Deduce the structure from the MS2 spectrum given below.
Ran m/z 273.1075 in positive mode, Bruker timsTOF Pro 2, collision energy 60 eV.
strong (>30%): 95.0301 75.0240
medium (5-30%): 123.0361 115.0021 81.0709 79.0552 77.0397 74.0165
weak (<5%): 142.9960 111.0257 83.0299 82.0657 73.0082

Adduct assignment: [M+H]+
Proposed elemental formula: C12H17FN2O2S
What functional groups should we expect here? primary amine, sulfonamide, benzene ring, aryl fluoride
Structure, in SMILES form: NCC1CCCC1NS(=O)(=O)c1ccccc1F
